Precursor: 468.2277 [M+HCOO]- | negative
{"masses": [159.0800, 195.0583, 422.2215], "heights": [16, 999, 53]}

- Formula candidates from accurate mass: C21H26FN9 (-0.1 ppm), C22H34ClN3O3 (+1.5 ppm), C20H31ClFN7 (-4.4 ppm), C20H33F4N3S (-8.6 ppm), C13H33F3N7O3P (-9.4 ppm); 71 CHNOPSFCl formulas within 10 ppm
- Formula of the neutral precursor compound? C22H34ClN3O3
- Which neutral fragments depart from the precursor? CH2O2 (formic acid from the adduct) to 422.2215
- 2D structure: CC1CN(C(=O)NCC2(c3cccc(Cl)c3)CCOCC2)CCN1CC(C)(C)O
- Instrument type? Bruker timsTOF Pro 2
- CE: 40 eV
- CCS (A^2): 214.3
